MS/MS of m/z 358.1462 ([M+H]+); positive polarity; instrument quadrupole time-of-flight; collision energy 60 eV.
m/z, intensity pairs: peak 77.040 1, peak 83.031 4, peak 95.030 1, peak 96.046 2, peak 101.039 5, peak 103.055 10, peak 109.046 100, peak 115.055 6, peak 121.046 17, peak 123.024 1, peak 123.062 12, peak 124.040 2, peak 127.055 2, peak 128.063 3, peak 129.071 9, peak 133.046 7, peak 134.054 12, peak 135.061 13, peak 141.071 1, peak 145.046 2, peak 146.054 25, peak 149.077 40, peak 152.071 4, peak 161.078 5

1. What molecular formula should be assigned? C20H20FNO4
2. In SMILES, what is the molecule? O=C(Nc1cccc2c1OCCO2)C1(c2cccc(F)c2)CCOCC1
